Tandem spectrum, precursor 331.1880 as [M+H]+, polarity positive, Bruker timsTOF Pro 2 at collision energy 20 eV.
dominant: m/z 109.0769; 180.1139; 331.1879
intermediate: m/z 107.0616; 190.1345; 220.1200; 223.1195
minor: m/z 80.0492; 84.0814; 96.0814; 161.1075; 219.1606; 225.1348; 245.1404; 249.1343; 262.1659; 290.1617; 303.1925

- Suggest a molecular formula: C16H22N6O2
- Write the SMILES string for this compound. Cc1ncc(CNC2CCCCN(Cc3nc(C)no3)C2=O)cn1
- What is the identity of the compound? 1-[(3-methyl-1,2,4-oxadiazol-5-yl)methyl]-3-{[(2-methylpyrimidin-5-yl)methyl]amino}azepan-2-one
